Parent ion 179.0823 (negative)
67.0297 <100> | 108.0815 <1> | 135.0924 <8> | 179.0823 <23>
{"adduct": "[M-H]-", "neutral_mass": "180.0899", "formula": "C9H12N2O2", "neutral_losses": "CO2 (carbon dioxide) to 135.0924", "groups": "carboxylic acid; pyrazole", "name": "1-cyclopentyl-1H-pyrazole-5-carboxylic acid", "smiles": "O=C(O)c1ccnn1C1CCCC1", "instrument": "Orbitrap ID-X", "collision_energy": "NCE 15"}
